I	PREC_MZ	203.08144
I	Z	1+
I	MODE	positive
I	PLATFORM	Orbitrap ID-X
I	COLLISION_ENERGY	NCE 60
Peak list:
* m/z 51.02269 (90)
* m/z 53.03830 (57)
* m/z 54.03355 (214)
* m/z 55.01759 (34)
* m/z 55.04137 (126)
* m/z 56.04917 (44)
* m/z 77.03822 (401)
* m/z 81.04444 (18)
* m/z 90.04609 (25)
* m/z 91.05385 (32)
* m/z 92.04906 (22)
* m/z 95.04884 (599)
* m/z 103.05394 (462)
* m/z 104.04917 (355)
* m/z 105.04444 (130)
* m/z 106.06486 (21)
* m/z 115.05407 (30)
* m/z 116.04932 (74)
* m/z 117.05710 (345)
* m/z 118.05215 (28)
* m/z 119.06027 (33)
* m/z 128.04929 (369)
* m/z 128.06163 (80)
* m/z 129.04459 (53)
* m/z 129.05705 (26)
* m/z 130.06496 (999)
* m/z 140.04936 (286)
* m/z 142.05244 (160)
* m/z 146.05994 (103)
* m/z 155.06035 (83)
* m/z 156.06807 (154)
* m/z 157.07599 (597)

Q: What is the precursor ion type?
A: [M+H]+
Q: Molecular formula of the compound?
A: C11H10N2O2
Q: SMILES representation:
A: O=C(O)Cc1cnn(-c2ccccc2)c1
